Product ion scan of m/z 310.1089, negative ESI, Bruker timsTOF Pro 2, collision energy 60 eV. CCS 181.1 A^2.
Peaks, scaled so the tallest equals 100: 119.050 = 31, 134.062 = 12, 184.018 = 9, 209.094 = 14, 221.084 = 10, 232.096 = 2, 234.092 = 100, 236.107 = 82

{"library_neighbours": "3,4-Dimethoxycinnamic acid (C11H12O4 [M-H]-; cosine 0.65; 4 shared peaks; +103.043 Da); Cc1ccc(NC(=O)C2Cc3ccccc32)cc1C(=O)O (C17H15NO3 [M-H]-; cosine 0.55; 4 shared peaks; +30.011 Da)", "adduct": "[M-H]-", "neutral_mass": "311.1158", "formula": "C18H17NO4", "smiles": "O1CCc2cccc(-c3cncc(C4OCCC4C(=O)O)c3)c21", "name": "rac-(2R,3R)-2-[5-(2,3-dihydro-1-benzofuran-7-yl)pyridin-3-yl]oxolane-3-carboxylic acid"}
